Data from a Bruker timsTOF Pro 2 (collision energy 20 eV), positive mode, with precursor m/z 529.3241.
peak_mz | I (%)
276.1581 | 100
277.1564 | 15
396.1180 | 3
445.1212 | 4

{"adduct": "[2M+Na]+", "formula": "C14H23NO3", "fragments": "276.1581 C14H23NNaO3+", "rdbe": "4"}
